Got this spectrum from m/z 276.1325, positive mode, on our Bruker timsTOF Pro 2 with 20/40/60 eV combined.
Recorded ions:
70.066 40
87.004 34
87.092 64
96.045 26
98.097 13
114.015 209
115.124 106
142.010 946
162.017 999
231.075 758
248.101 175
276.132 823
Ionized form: [M+H]+. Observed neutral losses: C2H4 (ethylene) to 248.101; C2H7N (dimethylamine or ethylamine) to 231.075. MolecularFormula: C12H16F3N3O. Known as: N,N-dimethyl-1-[5-(trifluoromethyl)-1H-pyrrole-3-carbonyl]pyrrolidin-3-amine. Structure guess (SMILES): C(=O)(c1c[nH]c(C(F)(F)F)c1)N1CCC(N(C)C)C1.
